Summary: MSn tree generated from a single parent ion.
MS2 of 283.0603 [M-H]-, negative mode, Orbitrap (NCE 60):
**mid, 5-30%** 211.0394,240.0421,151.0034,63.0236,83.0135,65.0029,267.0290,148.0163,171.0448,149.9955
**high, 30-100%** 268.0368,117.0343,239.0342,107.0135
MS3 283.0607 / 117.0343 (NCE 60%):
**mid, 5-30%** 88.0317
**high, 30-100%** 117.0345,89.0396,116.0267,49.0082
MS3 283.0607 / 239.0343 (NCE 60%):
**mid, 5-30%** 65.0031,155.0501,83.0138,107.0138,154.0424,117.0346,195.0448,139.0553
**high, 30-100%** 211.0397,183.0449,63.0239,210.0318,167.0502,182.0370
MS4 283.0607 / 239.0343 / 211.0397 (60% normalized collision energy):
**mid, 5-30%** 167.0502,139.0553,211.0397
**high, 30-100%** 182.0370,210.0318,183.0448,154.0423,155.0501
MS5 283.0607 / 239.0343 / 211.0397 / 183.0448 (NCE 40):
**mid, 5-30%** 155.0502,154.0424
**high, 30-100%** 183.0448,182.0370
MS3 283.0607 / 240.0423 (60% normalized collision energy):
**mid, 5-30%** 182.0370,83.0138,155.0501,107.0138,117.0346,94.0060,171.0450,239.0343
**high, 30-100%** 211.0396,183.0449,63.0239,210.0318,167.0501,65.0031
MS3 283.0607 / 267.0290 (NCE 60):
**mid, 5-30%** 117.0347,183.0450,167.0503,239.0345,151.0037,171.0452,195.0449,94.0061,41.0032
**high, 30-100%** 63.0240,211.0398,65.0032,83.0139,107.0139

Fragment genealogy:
C16H11O5-, minus C8H6O4 gives C8H5O-
C16H11O5-, minus C2H4O gives C14H7O4-, minus CO gives C13H7O3-, minus CO gives C12H7O2-
C16H11O5-, minus C2H3O gives C14H8O4-
C16H11O5-, minus CH4 gives C15H7O5-
- Elemental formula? C16H12O5
- In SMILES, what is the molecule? COc1cc(O)c2c(=O)cc(-c3ccc(O)cc3)oc2c1
- Compound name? Genkwanin
- What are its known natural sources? Salvia rosmarinus, Daphne genkwa, Salvia yosgadensis, Salvia stenophylla and 88 more
